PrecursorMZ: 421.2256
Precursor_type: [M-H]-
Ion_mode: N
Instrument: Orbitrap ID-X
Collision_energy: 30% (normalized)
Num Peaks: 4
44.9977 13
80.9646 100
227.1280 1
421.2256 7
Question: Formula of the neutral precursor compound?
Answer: C20H38O7S
Question: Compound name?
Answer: Docusate
Question: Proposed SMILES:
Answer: C(CC)CC(CC)COC(=O)C(CC(=O)OCC(CC)CCCC)S(=O)(=O)O
